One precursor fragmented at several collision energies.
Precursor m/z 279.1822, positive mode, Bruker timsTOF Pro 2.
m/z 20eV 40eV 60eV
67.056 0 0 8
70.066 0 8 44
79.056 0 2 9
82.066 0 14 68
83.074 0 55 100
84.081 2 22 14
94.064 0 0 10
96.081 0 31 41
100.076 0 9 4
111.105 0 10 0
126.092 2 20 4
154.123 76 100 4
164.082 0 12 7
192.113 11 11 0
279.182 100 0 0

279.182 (C14H23N4O2+) dominates at low energy and 83.074 (C5H9N+) at high energy.
adduct: [M+H]+
fragments: 192.113 C10H14N3O+, 164.082 C8H10N3O+, 154.123 C9H16NO+, 126.092 C7H12NO+, 111.105 C7H13N+, 96.081 C6H10N+, 84.081 C5H10N+, 83.074 C5H9N+
formula: C14H22N4O2
smiles: COc1ccnc(NC2CCN(C3CCOC3)CC2)n1
